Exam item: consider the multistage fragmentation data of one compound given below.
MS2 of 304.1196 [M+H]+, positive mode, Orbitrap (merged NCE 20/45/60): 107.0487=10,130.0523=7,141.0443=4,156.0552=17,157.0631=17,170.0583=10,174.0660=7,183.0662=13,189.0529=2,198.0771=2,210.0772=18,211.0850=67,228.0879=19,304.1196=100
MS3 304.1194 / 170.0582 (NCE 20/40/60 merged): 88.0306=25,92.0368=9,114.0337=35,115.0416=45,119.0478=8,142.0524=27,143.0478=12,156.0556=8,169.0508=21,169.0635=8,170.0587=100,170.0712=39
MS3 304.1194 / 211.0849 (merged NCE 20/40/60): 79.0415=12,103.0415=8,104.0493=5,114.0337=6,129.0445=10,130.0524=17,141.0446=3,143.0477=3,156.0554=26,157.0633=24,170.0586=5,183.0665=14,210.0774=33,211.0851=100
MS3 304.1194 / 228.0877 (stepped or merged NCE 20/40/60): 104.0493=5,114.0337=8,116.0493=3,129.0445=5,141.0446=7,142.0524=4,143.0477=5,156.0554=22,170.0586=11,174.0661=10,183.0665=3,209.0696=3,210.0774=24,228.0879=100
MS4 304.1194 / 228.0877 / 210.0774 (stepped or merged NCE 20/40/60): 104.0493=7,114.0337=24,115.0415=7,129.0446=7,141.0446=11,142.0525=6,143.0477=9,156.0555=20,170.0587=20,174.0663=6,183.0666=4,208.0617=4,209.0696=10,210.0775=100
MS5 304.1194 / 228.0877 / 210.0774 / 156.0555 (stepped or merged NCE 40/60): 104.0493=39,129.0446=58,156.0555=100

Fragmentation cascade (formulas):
C17H14N5O+, minus C6H5O gives C11H9N5+
C17H14N5O+, minus C6H4 gives C11H10N5O+, minus H2O gives C11H8N5+, minus C2H2N2 gives C9H6N3+
{"formula": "C17H13N5O", "smiles": "c1ccc(OCc2nc3nccc(-c4cccnc4)n3n2)cc1", "name": "2-(phenoxymethyl)-7-(pyridin-3-yl)[1,2,4]triazolo[1,5-a]pyrimidine"}
